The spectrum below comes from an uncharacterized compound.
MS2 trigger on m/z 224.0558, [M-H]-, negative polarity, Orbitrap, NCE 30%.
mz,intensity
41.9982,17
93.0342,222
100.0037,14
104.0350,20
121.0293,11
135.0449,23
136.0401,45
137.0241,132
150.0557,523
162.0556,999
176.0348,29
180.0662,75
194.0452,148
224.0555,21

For [M-H]- the neutral molecule weighs 224.0558 + 1.0073 = 225.0631.
Accurate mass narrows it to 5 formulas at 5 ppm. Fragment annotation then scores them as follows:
C5H12ClN5O3 +0.9 ppm, 3%
C8H13F2NO2S -1.9 ppm, 28%
C10H11NO5 -2.9 ppm, 100%
C11H12FNOS +3.2 ppm, 11%
m/z 162.0556 unexplained by C8H13F2NO2S; explained by C10H11NO5 as C9H8NO2-.
Scoring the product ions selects C10H11NO5 (mass error -2.9 ppm, RDBE 6).
How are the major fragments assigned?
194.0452 C9H8NO4-, loss of formaldehyde (CH2O)
180.0662 C9H10NO3-, loss of carbon dioxide (CO2)
162.0556 C9H8NO2-, loss of CH2O3
150.0557 C8H8NO2-, loss of C2H2O3
136.0401 C7H6NO2-, loss of C3H4O3
93.0342 C6H5O-, loss of C4H5NO4
Annotated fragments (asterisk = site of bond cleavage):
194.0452 *C(NC(=O)c1ccccc1O)C(=O)O
180.0662 *C(CO)NC(=O)c1ccccc1O
150.0557 *C(*)NC(=O)c1ccccc1O
136.0401 *NC(=O)c1ccccc1O
Compound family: Benzoic acids and derivatives
Identified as Madurastatin B2 (C10H11NO5); SMILES: O=C(NC(CO)C(=O)O)c1ccccc1O
